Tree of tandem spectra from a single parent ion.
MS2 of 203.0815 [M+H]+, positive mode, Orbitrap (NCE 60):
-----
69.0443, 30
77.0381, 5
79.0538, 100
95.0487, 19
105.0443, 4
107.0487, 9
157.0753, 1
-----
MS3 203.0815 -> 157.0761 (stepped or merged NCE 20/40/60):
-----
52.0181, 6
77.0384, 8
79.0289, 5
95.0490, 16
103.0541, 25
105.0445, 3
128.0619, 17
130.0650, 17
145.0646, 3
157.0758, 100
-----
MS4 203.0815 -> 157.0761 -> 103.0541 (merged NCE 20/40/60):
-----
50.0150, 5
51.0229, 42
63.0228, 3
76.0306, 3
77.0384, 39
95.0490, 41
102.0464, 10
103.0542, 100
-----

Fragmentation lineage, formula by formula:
C11H11N2O2+ -(CH2O2)-> C10H9N2+ -(C2H2N2)-> C8H7+
Q: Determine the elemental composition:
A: C11H10N2O2
Q: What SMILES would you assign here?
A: O=C(O)C(c1ccccc1)n1cccn1
